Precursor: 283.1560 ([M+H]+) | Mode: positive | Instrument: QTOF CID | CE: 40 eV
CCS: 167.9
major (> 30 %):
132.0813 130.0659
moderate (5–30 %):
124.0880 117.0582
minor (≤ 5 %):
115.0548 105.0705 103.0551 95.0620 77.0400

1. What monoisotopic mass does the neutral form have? 282.1481
2. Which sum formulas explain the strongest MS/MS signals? 132.0813 C9H10N+, 130.0659 C9H8N+, 124.0880 C6H10N3+
3. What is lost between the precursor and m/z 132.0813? C7H9N3O
4. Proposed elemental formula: C16H18N4O
5. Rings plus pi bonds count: 10
6. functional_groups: amide; secondary amine; benzene ring; pyrazole
7. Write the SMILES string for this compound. O=C(C1Cc2ccccc2CN1)N1CCc2[nH]ncc2C1
